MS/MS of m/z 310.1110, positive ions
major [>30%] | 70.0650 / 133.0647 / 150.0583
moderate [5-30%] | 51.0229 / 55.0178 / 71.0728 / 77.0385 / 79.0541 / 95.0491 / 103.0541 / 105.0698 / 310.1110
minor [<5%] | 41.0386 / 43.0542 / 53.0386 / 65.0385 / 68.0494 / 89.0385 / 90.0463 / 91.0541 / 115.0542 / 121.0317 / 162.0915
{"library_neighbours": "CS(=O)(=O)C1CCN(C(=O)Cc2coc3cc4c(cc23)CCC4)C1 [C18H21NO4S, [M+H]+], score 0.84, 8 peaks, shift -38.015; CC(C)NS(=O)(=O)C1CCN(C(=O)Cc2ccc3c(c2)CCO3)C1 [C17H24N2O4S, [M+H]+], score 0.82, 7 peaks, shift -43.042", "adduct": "[M+H]+", "neutral_mass": "309.1035", "formula": "C15H19NO4S", "smiles": "CS(=O)(=O)C1CCN(C(=O)Cc2ccc3c(c2)CCO3)C1", "instrument": "Orbitrap ID-X, MSn scans merged into one pseudo-MS2", "collision_energy": "merged NCE 20/30/40/60"}
